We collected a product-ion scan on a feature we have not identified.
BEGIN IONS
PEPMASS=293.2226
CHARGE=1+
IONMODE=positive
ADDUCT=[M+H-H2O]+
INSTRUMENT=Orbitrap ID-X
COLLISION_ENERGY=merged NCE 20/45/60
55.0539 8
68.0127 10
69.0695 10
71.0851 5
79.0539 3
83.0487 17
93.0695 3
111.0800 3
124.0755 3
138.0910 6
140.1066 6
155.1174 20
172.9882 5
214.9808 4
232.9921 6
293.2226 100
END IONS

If [M+H-H2O]+ is correct, the neutral compound is 293.2226 + 17.0033 = 310.2259 Da.
Within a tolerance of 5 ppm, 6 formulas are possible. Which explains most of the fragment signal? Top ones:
C17H30N2O3 +0.8 ppm, 87%
C10H30N8OS -1.4 ppm, 22%
C11H31N6O2P +4.1 ppm, 64%
C17H30N2O3 is favoured by the fragmentation data (+0.8 ppm; RDBE 4).
Here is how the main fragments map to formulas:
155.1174 C8H15N2O+, loss of C9H14O
140.1066 C8H14NO+, loss of C9H15NO
138.0910 C8H12NO+, loss of C9H17NO
83.0487 C5H7O+, loss of C12H22N2O
69.0695 C5H9+, loss of C12H20N2O2
68.0127 C3H2NO+, loss of C14H27NO
55.0539 C4H7+, loss of C13H22N2O2
Substructures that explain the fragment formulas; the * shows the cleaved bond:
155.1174 *NNC1=CC(=O)CC(C)(C)C1
140.1066 *NC1=CC(=O)CC(C)(C)C1
138.0910 *NC1=CC(=O)CC(C)(C)C1
83.0487 *C(=O)CC(*)(C)C
Output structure C1C(NNC(=O)CCC(O)CCCCC)=CC(=O)CC1(C)C, formula C17H30N2O3.
Can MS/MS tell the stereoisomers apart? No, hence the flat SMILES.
